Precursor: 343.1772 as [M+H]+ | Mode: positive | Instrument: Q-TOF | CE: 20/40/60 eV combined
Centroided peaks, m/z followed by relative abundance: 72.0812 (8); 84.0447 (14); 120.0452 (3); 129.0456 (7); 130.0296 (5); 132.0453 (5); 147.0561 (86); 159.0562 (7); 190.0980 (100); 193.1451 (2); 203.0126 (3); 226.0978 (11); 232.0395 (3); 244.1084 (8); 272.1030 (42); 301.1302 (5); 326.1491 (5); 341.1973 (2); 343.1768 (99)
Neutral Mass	342.1692
Precursor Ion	C18H23N4O3+
Fragments	272.1030 C14H14N3O3+, 244.1084 C13H14N3O2+, 226.0978 C13H12N3O+, 190.0980 C10H12N3O+, 159.0562 C9H7N2O+, 147.0561 C8H7N2O+, 84.0447 C4H6NO+, 72.0812 C4H10N+
Formula	C18H22N4O3
Rdbe	10
Groups	amide; lactam; benzene ring; pyrimidine
Smiles	C1C(=O)N(C(C)C)CC1C(=O)N(C)Cc1nc2ccccc2c(=O)[nH]1
Name	N-methyl-5-oxo-N-[(4-oxo-3,4-dihydroquinazolin-2-yl)methyl]-1-(propan-2-yl)pyrrolidine-3-carboxamide
